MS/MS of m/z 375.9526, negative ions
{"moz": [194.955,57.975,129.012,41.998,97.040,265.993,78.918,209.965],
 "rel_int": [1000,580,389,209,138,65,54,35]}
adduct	[M+Cl]-
formula	C12H12BrN3O2S
precursor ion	C12H12BrClN3O2S-
fragments	78.918 Br-, 57.975 CNS-, 41.998 CNO-
smiles	CCc1nnc(SCC(=O)Nc2cccc(Br)c2)o1
instrument	Orbitrap ID-X
collision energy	60% (normalized)
